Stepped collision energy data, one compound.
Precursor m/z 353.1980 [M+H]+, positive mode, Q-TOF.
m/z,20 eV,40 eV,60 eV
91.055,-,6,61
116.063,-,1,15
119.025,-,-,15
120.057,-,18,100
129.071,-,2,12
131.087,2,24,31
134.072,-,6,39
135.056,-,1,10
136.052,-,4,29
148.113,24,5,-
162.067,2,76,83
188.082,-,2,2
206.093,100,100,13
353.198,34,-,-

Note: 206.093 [C10H12N3O2+] is the top peak at low CE, replaced by 120.057 [C6H6N3+] once the energy is high.
Question: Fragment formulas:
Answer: 206.093 C10H12N3O2+; 162.067 C8H8N3O+; 148.113 C10H14N+; 136.052 C6H6N3O+; 135.056 C7H7N2O+; 134.072 C7H8N3+; 131.087 C10H11+; 129.071 C10H9+
Question: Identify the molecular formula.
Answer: C20H24N4O2
Question: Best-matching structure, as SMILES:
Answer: O=C(Nc1cccnc1N1CCOCC1)N1CCC(c2ccccc2)C1
